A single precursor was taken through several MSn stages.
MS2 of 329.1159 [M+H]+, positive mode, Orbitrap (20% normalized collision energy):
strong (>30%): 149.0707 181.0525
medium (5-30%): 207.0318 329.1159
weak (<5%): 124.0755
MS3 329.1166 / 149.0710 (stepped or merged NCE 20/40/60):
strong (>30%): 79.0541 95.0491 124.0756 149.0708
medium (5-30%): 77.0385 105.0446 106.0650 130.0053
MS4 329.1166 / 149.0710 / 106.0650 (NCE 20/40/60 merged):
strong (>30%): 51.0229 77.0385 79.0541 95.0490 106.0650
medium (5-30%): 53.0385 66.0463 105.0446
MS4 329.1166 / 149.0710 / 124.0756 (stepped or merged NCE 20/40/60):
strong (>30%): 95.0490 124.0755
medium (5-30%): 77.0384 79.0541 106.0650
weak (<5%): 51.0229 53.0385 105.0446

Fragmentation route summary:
C17H18ClN4O+, minus C9H9ClN2 gives C8H9N2O+, minus CHNO gives C7H8N+
{"formula": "C17H17ClN4O", "smiles": "CCc1nc2ccc(Cl)cn2c1C(=O)NCc1cc(C)ccn1"}
